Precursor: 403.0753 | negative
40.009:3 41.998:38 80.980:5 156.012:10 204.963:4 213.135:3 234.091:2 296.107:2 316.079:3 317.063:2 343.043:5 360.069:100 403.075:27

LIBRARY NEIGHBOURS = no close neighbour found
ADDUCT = [M-H]-
FORMULA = C14H20N4O6S2
SMILES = COC(=O)c1csc(S(=O)(=O)N2CCN(C(C)C(=O)NC(N)=O)CC2)c1
INSTRUMENT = Orbitrap ID-X
COLLISION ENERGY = NCE 20%
